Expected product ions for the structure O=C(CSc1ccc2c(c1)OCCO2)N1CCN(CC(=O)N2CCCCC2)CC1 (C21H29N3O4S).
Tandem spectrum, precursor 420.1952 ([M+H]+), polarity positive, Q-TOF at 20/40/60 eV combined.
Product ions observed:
[420.197: 100 C21H30N3O4S+, 307.112: 55 C15H19N2O3S+, 252.070: 4 C12H14NO3S+, 212.176: 20 C11H22N3O+, 181.033: 18 C9H9O2S+, 167.017: 2 C8H7O2S+, 137.060: 4 C8H9O2+, 99.092: 33 C5H11N2+]
Collision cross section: 201.3
